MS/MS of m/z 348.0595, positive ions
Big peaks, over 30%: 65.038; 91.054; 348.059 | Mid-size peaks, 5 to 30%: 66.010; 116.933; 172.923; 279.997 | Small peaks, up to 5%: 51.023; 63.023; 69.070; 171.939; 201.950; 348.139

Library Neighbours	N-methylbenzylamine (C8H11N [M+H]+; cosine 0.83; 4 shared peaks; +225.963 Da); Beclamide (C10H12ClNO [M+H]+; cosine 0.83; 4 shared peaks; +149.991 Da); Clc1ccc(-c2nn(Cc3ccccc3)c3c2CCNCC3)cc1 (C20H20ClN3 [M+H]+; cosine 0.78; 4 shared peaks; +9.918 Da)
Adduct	[M+H]+
Formula	C17H18BrNO2
Fragments	279.997 C12H11BrNO2+, 172.923 C5H2BrO2+, 116.933 C3H2Br+, 91.054 C7H7+, 65.038 C5H5+
Groups	amide; benzene ring; furan; aryl bromide
Smiles	c1ccccc1CN(CC1CCC1)C(=O)c1ccc(Br)o1
Instrument	Orbitrap ID-X, MSn scans merged into one pseudo-MS2
Collision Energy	NCE 20/30/40/60 merged
